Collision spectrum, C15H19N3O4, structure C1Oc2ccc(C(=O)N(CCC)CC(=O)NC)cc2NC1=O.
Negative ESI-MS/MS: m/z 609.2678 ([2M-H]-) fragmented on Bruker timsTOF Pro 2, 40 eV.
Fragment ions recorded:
(304.1300 100),
(273.0881 9),
(247.1078 7),
(148.0408 4),
(155.0814 3)
